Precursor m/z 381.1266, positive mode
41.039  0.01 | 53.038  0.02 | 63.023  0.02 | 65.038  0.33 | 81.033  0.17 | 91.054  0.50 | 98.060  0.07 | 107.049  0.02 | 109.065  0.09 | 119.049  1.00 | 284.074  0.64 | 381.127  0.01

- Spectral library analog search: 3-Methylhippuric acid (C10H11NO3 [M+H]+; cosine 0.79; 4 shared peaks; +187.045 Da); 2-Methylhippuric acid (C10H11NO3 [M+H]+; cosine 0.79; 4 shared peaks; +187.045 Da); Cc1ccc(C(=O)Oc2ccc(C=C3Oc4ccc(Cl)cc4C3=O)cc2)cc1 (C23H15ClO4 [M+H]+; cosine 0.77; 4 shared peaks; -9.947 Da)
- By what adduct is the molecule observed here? [M+H]+
- Monoisotopic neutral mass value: 380.1195
- Suggest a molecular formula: C21H20N2O3S
- Structure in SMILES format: Cc1ccccc1C(=O)Nc1sc2c(c1C(=O)NCc1ccco1)CCC2
- Which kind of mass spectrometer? Orbitrap ID-X, MSn scans merged into one pseudo-MS2
- Energy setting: stepped or merged NCE 15/20/40/60
